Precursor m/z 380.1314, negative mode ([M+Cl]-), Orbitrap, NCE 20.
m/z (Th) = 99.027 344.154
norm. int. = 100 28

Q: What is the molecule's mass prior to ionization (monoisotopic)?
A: 345.1623
Q: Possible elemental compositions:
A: C15H25FN3O3P (+0.7 ppm), C9H27N7O3S2 (+0.9 ppm), C17H23N5OS (-1.0 ppm), C13H26ClF2N3O3 (-3.1 ppm), C14H30ClFNO3P (-4.6 ppm); 22 CHNOPSFCl formulas within 5 ppm
Q: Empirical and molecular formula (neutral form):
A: C17H23N5OS
Q: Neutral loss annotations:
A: ClH (hydrogen chloride) to 344.154
Q: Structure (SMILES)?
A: CCCc1nnsc1C(=O)NCC1CCN(c2ccncc2)CC1
